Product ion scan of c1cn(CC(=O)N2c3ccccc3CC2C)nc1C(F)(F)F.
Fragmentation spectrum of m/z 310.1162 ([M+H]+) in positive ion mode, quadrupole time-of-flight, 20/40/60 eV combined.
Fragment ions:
310.117 100
292.106 8
174.092 7
156.081 39
149.033 47
146.097 40
134.097 11
133.089 8
131.073 19
130.066 20
129.070 12
128.059 9
118.065 31
117.058 9
106.065 8
101.020 9
Ion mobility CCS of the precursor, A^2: 168.5
